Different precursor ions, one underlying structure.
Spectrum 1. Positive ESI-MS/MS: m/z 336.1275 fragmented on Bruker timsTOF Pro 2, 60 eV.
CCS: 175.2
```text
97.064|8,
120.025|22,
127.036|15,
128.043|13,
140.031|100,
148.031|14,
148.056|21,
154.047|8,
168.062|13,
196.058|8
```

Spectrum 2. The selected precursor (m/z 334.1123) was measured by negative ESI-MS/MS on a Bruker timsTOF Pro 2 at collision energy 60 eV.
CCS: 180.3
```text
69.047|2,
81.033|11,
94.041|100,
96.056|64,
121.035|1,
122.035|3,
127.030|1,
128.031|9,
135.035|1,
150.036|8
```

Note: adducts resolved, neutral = 335.1202 from 336.1275 as [M+H]+, 335.1196 from 334.1123 as [M-H]-.
formula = C15H15F2N5O2
fragments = from the [M+H]+ precursor, 168.062 C9H8F2N+, 148.056 C9H7FN+, 140.031 C7H4F2N+, 127.036 C7H5F2+, 120.025 C7H3FN+
smiles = n1cc(CC(=O)NC2CC(=O)N(c3c(F)cccc3F)C2)n(C)n1
